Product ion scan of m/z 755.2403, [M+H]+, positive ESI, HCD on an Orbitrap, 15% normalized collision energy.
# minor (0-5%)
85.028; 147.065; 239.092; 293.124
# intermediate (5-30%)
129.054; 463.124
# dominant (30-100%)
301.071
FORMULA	C34H42O19
GROUPS	phenol, alcohol, methoxy, glycoside, benzene ring
SMILES	OC1C(OC2C(Oc3c(-c4ccc(O)cc4)oc4cc(OC)cc(O)c4c3=O)OC(COC3OC(C)C(O)C(O)C3O)C(O)C2O)OC(C)C(O)C1O
NAME	Oxytroflavoside G
REPORTED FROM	Oxytropis falcata
